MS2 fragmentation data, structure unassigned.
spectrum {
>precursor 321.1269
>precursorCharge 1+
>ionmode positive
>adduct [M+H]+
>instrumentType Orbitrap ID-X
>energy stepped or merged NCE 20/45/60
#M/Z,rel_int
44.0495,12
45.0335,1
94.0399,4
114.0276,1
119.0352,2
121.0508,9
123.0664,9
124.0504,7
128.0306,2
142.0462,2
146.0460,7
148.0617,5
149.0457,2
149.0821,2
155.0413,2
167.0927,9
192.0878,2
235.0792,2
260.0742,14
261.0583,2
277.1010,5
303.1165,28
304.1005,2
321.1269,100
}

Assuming [M+H]+, what neutral mass results? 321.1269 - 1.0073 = 320.1196 Da.
The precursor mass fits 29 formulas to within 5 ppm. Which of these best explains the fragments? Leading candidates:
C14H14F2N6O -0.3 ppm, 100%
C9H20N8OS2 -1.6 ppm, 85%
C11H21ClN6OS +3.2 ppm, 82%
C10H21N6O2PS +3.7 ppm, 88%
C11H15F3N6O2 -3.9 ppm, 93%
The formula C14H14F2N6O best accounts for the observed fragments, at -0.3 ppm and RDBE 10.
Product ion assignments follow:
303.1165 C14H13F2N6+, loss of water (H2O)
277.1010 C12H11F2N6+, loss of C2H4O
260.0742 C12H8F2N5+, loss of C2H7NO
148.0617 C6H6N5+, loss of C8H9F2NO
146.0460 C6H4N5+, loss of C8H11F2NO
44.0495 C2H6N+, loss of C12H9F2N5O
For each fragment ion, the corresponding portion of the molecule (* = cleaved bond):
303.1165 *CCNc1nc(Nc2ccc(F)c(F)c2)nc2c1cnn2C
277.1010 *Nc1nc(Nc2ccc(F)c(F)c2)nc2c1cnn2C
260.0742 *c1nc(Nc2ccc(F)c(F)c2)nc2c1cnn2C
Identified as 2-((6-((3,4-difluorophenyl)amino)-1-methyl-1H-pyrazolo[3,4-d]pyrimidin-4-yl)amino)ethanol (C14H14F2N6O); SMILES: Cn1ncc2c(NCCO)nc(Nc3ccc(F)c(F)c3)nc21
